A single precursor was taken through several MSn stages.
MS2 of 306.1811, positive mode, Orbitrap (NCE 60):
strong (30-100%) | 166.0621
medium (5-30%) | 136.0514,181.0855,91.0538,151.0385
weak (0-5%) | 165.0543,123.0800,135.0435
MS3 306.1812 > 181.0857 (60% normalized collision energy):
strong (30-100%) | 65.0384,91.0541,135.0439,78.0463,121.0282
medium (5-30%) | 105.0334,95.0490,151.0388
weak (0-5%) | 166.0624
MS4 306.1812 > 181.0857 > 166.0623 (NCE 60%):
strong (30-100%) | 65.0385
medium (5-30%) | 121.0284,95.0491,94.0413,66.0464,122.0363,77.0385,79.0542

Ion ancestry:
C16H24N3O3+ -(C6H11N3)-> C10H13O3+ -(CH3)-> C9H10O3+
Q: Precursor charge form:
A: [M+H]+
Q: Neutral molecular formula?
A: C16H23N3O3
Q: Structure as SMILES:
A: n1ccn(CCCNCc2ccc(OC)c(OC)c2OC)c1
